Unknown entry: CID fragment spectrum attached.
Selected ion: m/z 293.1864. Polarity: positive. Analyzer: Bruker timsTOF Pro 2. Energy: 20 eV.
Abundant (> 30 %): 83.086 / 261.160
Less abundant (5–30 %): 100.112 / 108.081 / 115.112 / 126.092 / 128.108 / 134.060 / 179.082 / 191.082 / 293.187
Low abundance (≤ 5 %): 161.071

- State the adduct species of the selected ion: [M+H]+
- Neutral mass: 292.1787
- PRECURSOR_FORMULA: C16H25N2O3+
- Top-ranked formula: C16H24N2O3
- Which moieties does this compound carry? amide, methoxy, benzene ring
- Putative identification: N-(1-methoxyhexan-2-yl)-N'-(2-methylphenyl)ethanediamide
- Proposed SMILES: CCCCC(COC)NC(=O)C(=O)Nc1ccccc1C
